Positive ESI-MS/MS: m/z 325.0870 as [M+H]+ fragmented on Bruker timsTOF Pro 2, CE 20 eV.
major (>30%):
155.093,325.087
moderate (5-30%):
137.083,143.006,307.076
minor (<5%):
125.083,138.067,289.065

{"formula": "C14H14ClFN4O2", "smiles": "O=C(Cc1c(F)cccc1Cl)NC1CCOC1c1ncn[nH]1", "name": "2-(2-chloro-6-fluorophenyl)-N-[(2R,3S)-2-(1H-1,2,4-triazol-5-yl)oxolan-3-yl]acetamide"}
